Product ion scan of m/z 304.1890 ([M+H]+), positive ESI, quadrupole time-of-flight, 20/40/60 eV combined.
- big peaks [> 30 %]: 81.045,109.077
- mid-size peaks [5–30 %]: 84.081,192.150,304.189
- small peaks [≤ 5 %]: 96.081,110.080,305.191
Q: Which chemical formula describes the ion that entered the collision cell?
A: C14H22N7O+
Q: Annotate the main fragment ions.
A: 192.150 C11H18N3+; 109.077 C6H9N2+; 84.081 C5H10N+; 81.045 C4H5N2+
Q: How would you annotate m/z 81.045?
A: C4H5N2+
Q: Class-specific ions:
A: 84.081 = tetrahydropyridinium (piperidine type)
Q: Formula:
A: C14H21N7O
Q: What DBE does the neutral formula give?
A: 8
Q: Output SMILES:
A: CCn1nccc1CN1CCCC(n2cnc(C(N)=O)n2)C1
